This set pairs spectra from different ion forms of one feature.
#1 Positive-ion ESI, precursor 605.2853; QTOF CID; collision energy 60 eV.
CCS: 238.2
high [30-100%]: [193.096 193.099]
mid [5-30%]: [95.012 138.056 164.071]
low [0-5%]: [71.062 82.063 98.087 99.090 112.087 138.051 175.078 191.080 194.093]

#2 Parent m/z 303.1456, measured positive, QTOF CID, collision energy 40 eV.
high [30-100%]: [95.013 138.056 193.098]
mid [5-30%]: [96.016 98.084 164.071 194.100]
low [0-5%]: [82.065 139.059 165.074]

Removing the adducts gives 302.1390 from 605.2853 as [2M+H]+; 302.1383 from 303.1456 as [M+H]+.
- What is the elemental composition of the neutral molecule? C15H18N4O3
- Peak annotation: from the [M+H]+ precursor, 193.098 C10H13N2O2+, 164.071 C9H10NO2+, 138.056 C7H8NO2+, 98.084 C5H10N2+, 95.013 C5H3O2+
- Structure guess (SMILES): O=C(c1ccoc1)N1CCN(Cc2nnc(C3CC3)o2)CC1
